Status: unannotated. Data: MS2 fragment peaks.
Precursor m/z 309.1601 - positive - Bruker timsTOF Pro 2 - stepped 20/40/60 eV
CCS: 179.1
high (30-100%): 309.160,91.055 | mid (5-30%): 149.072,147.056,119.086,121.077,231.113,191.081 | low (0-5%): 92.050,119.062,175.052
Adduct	[M+H]+
Formula	C19H20N2O2
Smiles	CCC(CC(=O)Nc1ccc2c(c1)CC(=O)N2)c1ccccc1
